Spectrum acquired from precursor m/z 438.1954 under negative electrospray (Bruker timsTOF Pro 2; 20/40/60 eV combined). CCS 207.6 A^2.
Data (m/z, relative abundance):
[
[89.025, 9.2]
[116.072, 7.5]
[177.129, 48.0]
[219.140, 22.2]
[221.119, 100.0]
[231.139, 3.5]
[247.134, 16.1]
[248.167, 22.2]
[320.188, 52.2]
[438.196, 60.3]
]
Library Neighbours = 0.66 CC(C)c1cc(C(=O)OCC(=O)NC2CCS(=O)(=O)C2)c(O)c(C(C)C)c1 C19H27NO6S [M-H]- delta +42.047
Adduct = [M-H]-
Neutral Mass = 439.2029
Candidate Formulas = C16H32ClFN7O2P (-0.2 ppm), C22H33NO6S (-0.4 ppm), C18H26F5N5O2 (+4.6 ppm); 123 CHNOPSFCl formulas within 10 ppm
Formula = C22H33NO6S
Precursor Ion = C22H32NO6S-
Smiles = O(C(=O)c1cc(C(C)C)cc(C(C)C)c1O)C(C)C(=O)N(CC)C1CCS(=O)(=O)C1
